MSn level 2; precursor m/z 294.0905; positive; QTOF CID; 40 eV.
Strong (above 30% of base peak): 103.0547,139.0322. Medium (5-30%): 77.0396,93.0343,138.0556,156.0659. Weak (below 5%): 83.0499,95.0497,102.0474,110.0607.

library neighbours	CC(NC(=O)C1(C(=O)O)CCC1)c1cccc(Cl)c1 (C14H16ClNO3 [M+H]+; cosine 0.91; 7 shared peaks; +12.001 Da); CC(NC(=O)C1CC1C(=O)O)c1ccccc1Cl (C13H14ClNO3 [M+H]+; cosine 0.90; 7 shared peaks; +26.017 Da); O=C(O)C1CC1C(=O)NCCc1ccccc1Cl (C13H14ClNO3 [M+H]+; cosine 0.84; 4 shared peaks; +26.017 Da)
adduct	[M+H]+
neutral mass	293.0819
candidate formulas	C14H8FN7 (+2.4 ppm), C15H16ClNO3 (+4.6 ppm), C11H20NO4PS (-6.3 ppm), C10H14ClF2N5O (-7.7 ppm), C10H16ClF4NO2 (+9.1 ppm); 44 CHNOPSFCl formulas within 10 ppm
formula	C15H16ClNO3
precursor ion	C15H17ClNO3+
diagnostic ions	77.0396 = phenyl
smiles	C(=O)(NC(C)c1ccc(Cl)cc1)c1oc(CO)cc1C
name	N-[(1R)-1-(4-chlorophenyl)ethyl]-5-(hydroxymethyl)-3-methylfuran-2-carboxamide
